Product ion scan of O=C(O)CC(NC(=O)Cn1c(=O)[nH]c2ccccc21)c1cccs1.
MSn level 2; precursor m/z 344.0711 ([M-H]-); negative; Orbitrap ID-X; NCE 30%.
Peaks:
41.9981; 3 "CNO-" / 145.0402; 28 "C8H5N2O-" / 147.0559; 7 "C8H7N2O-" / 153.0010; 3 "C7H5O2S-" / 170.0276; 9 "C7H8NO2S-" / 173.0350; 46 "C9H5N2O2-" / 190.0616; 100 "C9H8N3O2-" / 344.0707; 3 "C16H14N3O4S-"
